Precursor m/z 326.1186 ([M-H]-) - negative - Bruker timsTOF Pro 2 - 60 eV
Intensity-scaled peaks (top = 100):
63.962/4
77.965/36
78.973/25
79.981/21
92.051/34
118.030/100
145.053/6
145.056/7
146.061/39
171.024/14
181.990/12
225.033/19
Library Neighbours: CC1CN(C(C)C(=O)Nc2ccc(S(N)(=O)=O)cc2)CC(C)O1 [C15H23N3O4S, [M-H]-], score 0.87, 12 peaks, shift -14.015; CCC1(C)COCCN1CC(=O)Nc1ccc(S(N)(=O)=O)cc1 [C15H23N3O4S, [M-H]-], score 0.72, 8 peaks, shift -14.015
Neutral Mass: 327.1253
Formula: C14H21N3O4S
Fragments: 146.061 C9H8NO-; 118.030 C7H4NO-; 92.051 C6H6N-; 78.973 HNO2S-; 77.965 NO2S-
Smiles: CC1CN(C(C)C(=O)Nc2ccc(S(N)(=O)=O)cc2)CCO1
